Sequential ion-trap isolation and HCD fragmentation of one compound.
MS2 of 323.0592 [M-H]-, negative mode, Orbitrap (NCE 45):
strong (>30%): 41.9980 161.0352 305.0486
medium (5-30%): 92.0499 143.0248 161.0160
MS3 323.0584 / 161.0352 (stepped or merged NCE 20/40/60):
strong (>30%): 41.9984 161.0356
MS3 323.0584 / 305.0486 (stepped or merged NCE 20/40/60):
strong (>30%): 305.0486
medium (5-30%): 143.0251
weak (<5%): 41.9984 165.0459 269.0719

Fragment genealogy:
C18H12ClN2O2-, minus C10H7Cl gives C8H5N2O2-
C18H12ClN2O2-, minus H2O gives C18H10ClN2O-
What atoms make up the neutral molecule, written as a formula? C18H13ClN2O2
Identify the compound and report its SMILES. c12cccc(C(=O)Nc3ccccc3C(N)=O)c1cccc2Cl
